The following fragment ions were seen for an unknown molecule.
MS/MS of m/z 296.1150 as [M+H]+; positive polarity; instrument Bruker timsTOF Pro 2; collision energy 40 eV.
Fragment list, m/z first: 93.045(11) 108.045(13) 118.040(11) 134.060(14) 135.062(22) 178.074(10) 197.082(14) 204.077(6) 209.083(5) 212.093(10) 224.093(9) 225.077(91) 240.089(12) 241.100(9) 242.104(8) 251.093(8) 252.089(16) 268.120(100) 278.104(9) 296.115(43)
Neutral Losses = CO (carbon monoxide) to 268.120
Formula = C15H13N5O2
Rdbe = 12
Smiles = CC1Oc2ccc(Nc3ncnc4[nH]ccc34)cc2NC1=O
